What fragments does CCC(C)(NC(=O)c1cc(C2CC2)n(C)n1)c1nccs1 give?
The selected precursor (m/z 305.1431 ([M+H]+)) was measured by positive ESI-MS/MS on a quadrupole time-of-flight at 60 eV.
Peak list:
'80.0499','7'
'81.0449','3'
'81.0575','4'
'86.0063','10'
'94.0656','3'
'98.0065','100'
'99.0140','63'
'106.0655','2'
'107.0728','3'
'110.0066','2'
'112.0227','25'
'124.0225','33'
'125.0302','82'
'140.0537','87'
'149.0719','91'
CCS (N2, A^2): 174.0
